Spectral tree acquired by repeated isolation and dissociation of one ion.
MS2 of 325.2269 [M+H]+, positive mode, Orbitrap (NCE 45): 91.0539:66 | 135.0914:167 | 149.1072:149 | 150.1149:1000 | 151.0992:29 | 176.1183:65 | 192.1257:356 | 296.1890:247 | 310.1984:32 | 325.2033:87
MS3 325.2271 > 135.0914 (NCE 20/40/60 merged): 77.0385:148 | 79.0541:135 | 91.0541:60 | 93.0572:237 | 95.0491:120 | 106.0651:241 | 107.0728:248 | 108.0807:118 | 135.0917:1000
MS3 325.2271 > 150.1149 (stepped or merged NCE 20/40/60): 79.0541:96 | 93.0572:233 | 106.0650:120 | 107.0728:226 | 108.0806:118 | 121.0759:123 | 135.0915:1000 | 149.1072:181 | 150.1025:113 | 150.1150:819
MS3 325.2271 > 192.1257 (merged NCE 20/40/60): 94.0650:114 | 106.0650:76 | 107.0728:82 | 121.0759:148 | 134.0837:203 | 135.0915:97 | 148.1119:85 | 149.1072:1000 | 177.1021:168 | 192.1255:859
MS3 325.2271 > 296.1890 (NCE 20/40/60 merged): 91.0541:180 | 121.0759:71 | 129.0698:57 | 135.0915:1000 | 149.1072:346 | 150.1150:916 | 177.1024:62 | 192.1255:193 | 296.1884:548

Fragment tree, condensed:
C21H29N2O+ -(C12H15O)-> C9H14N2+
C21H29N2O+ -(C10H13)-> C11H16N2O+
C21H29N2O+ -(C2H5)-> C19H24N2O+
- what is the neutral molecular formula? C21H28N2O
- Elucidated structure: O=C(CCCc1ccccc1)Nc1ccc(N(CC)CC)cc1C
